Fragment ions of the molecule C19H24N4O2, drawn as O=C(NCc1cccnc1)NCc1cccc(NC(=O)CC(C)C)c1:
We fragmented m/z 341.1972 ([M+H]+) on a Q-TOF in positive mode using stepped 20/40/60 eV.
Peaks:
{65.0389, 2}; {77.0389, 4}; {79.0547, 6}; {80.0498, 7}; {83.0496, 3}; {91.0547, 4}; {92.0499, 56}; {106.0656, 58}; {108.0813, 8}; {109.0767, 41}; {134.0607, 4}; {135.0558, 65}; {190.1235, 18}; {197.1077, 2}; {207.1495, 3}; {215.1176, 2}; {257.1405, 89}; {323.1868, 7}; {341.1982, 100}
CCS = 180.8
